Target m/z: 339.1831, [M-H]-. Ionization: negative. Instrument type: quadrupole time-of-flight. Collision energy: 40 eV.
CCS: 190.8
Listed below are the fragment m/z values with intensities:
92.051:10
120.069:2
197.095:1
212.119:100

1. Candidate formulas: C16H33FO2S2 (-0.7 ppm), C19H24N4O2 (+1.3 ppm), C13H26F2N4O4 (-5.4 ppm), C12H29FN6S2 (+7.2 ppm), C16H28N4O2S (-8.6 ppm); 38 CHNOPSFCl formulas within 10 ppm
2. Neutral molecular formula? C19H24N4O2
3. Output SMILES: Cc1c(C2CC2)nn(-c2ccccc2)c1NC(=O)NCC1(CO)CC1
